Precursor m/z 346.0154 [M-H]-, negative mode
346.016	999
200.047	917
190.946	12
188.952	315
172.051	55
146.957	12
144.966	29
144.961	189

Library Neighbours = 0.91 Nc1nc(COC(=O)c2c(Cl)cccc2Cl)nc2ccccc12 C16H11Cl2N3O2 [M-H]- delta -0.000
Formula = C16H11Cl2N3O2
Fragments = 200.047 C10H6N3O2-, 188.952 C7H3Cl2O2-, 144.961 C6H3Cl2-
Smiles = Nc1nc(COC(=O)c2cccc(Cl)c2Cl)nc2ccccc12
Name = (4-aminoquinazolin-2-yl)methyl 2,3-dichlorobenzoate
Instrument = Bruker timsTOF Pro 2
Collision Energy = 20 eV
Ccs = 176.9
